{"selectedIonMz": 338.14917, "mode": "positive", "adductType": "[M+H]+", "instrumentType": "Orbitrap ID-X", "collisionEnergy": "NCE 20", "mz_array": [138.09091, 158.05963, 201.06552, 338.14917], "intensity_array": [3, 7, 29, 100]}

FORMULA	C19H19N3O3
PRECURSOR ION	C19H20N3O3+
FRAGMENTS	201.06552 C11H9N2O2+, 158.05963 C10H8NO+, 138.09091 C8H12NO+
RDBE	12
SMILES	CCOc1ccccc1NC(=O)NCc1ccc(-c2ccco2)nc1
